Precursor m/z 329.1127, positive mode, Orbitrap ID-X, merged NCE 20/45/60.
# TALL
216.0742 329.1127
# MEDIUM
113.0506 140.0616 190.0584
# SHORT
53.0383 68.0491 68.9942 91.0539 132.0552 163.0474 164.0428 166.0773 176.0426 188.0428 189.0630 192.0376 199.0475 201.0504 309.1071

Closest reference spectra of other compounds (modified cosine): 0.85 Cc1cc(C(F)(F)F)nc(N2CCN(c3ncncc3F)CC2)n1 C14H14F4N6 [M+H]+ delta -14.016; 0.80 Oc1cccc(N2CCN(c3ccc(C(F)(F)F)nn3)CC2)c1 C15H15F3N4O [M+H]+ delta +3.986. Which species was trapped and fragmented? [M+H]+. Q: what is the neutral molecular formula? C13H12F4N6. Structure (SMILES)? n1nc(C(F)(F)F)ccc1N1CCN(c2ncncc2F)CC1.
